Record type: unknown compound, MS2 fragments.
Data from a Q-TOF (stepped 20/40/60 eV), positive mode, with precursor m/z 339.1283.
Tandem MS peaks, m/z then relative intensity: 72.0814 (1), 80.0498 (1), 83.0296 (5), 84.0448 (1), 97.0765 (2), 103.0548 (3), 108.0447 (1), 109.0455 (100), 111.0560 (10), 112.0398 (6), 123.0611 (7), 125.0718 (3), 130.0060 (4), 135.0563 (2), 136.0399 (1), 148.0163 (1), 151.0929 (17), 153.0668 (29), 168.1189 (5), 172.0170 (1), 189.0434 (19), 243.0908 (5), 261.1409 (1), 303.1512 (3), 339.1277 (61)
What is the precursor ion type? [M+H]+
Elemental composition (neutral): C17H20ClFN2O2
Key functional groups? amide; benzene ring; aryl fluoride; aryl chloride
In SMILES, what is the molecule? Cc1noc(Cl)c1CCC(=O)NCC(C)(C)c1ccc(F)cc1
